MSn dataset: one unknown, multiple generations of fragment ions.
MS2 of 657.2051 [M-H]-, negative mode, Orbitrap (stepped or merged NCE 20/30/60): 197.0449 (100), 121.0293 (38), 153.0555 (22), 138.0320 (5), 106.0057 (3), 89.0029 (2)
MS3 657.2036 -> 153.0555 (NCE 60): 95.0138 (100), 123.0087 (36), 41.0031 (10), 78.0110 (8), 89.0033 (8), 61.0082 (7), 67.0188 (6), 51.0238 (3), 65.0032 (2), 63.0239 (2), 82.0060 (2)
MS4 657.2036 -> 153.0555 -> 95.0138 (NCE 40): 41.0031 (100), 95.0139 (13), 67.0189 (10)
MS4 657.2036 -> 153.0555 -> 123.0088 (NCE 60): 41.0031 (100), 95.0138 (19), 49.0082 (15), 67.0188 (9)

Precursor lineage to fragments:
C29H37O17- -(C21H28O14)-> C8H9O3- -(C3H6O)-> C5H3O2-
C29H37O17- -(C21H28O14)-> C8H9O3- -(C2H6)-> C6H3O3-
1. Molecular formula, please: C29H38O17
2. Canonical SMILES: COc1cc(C(=O)OCC2(O)COC(OCC3OC(Oc4c(OC)cc(CO)cc4OC)C(O)C(O)C3O)C2O)cc(OC)c1O
